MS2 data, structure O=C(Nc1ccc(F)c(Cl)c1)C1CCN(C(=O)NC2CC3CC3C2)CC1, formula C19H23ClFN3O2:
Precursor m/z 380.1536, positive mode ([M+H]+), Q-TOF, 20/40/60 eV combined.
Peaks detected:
strong (>30%): 84.081 112.076 257.085 283.065 380.154
medium (5-30%): 81.070 94.065 144.002 240.059 300.092
